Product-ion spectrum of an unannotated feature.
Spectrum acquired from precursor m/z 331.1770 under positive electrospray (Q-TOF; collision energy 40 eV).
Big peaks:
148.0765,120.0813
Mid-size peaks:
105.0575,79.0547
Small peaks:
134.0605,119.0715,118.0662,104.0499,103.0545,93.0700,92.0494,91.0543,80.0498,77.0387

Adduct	[M+H]+
Neutral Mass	330.1692
Precursor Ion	C17H23N4O3+
Fragments	148.0765 C9H10NO+, 120.0813 C8H10N+, 105.0575 C7H7N+, 91.0543 C7H7+, 79.0547 C6H7+, 77.0387 C6H5+
Diagnostic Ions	77.0387 = phenyl
Formula	C17H22N4O3
Rdbe	9
Groups	amide; aniline nitrogen; benzene ring
Smiles	C1COCCC1(NC(=O)c1cccc(N(C)C)c1)c1nc(C)no1
